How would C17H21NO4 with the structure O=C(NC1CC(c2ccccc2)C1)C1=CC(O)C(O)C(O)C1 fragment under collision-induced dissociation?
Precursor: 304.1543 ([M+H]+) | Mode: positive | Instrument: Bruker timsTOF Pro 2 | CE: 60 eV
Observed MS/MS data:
major [>30%]:
91.054
moderate [5-30%]:
103.054 115.055 116.062 128.063 129.070 131.086
minor [<5%]:
65.038
CCS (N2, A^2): 183.0
